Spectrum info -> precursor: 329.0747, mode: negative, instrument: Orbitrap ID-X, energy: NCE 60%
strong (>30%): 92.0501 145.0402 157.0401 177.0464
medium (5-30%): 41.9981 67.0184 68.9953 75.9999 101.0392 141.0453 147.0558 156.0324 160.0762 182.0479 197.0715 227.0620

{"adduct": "[M-H]-", "formula": "C14H13F3N2O4", "smiles": "O=C(NCC(F)(F)F)c1ccccc1NC(=O)C1CC1C(=O)O"}
